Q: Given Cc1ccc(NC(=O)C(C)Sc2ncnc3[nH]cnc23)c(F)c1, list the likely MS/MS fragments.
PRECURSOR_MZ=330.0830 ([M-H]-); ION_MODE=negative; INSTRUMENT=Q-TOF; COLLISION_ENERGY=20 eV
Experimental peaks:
[330.0826,0.94],[310.0765,0.06],[242.0847,0.51],[222.0781,0.14],[205.0189,1.00],[179.0394,0.03],[151.0081,0.15],[150.0002,0.02]
Ion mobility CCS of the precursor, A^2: 176.4
